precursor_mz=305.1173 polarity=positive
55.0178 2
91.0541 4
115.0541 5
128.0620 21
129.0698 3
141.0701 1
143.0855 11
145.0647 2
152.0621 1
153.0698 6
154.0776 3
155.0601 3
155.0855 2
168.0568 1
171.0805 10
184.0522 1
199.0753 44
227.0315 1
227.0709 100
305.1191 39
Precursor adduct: [M+H]+. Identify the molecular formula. C20H16O3. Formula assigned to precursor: C20H17O3+. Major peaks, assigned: 227.0709 C14H11O3+; 199.0753 C13H11O2+; 171.0805 C12H11O+; 91.0541 C7H7+. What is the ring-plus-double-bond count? 13. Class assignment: Coumarins and derivatives. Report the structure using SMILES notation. Cc1coc2cc3oc(=O)c(Cc4ccccc4)c(C)c3cc12. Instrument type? Orbitrap ID-X. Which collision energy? stepped or merged NCE 20/30/60.
